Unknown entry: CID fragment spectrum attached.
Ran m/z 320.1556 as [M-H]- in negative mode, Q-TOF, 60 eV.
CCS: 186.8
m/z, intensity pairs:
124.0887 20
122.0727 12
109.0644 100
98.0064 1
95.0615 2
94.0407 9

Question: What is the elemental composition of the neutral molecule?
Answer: C15H23N5OS
Question: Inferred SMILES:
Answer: c1(CC)cc(NC(=O)NC(C)(CC)c2nc(C)cs2)n(C)n1
